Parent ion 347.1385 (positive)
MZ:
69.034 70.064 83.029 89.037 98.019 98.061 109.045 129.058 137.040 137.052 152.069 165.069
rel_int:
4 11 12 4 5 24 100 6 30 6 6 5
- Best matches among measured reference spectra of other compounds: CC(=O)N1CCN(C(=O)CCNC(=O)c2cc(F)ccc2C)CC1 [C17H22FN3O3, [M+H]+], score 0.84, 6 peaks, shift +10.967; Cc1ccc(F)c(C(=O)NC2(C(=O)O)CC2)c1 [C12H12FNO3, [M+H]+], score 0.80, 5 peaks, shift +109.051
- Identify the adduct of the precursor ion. [M+H]+
- Molecular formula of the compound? C16H18F4N2O2
- What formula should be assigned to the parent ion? C16H19F4N2O2+
- What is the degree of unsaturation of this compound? 7
- List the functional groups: amide, benzene ring, piperidine, trifluoromethyl, aryl fluoride
- Propose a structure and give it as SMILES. CC(=O)N1CC(NC(=O)c2cc(F)ccc2C)CCC1C(F)(F)F
- Record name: N-[1-acetyl-6-(trifluoromethyl)piperidin-3-yl]-5-fluoro-2-methylbenzamide
- Instrument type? Bruker timsTOF Pro 2
- Collision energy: 60 eV
- Collision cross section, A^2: 185.7
